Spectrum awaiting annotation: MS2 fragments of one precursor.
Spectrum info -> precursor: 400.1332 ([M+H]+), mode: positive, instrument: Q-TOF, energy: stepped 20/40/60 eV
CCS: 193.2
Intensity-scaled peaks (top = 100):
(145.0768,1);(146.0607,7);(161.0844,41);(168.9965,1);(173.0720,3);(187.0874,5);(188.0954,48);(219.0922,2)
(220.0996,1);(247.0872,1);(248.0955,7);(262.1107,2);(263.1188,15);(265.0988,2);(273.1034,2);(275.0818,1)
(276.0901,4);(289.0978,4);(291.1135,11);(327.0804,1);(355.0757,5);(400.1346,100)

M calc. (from [M+H]+): 400.1332 - 1.0073 = 399.1259 Da
Elemental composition C20H21N3O4S (+1.6 ppm, RDBE 12), picked from 148 formulas within 10 ppm.
Fragment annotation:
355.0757 C18H15N2O4S+, loss of dimethylamine or ethylamine (C2H7N)
188.0954 C11H12N2O+, loss of C9H10NO3S
187.0874 C11H11N2O+, loss of C9H11NO3S
173.0720 C10H9N2O+, loss of C10H13NO3S
146.0607 C9H8NO+, loss of C11H14N2O3S
Product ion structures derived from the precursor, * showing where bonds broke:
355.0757 *C(=O)c1cccc(S(=O)(=O)Nc2ccc3[nH]c(CC)cc(=O)c3c2)c1
188.0954 *Nc1ccc2[nH]c(CC)cc(=O)c2c1
187.0874 *Nc1ccc2[nH]c(CC)cc(=O)c2c1
173.0720 *Cc1cc(=O)c2cc(N*)ccc2[nH]1
The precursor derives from 3-[(2-ethyl-4-oxo-1,4-dihydroquinolin-6-yl)sulfamoyl]-N,N-dimethylbenzamide (C20H21N3O4S), SMILES CCc1cc(=O)c2cc(NS(=O)(=O)c3cccc(C(=O)N(C)C)c3)ccc2[nH]1.
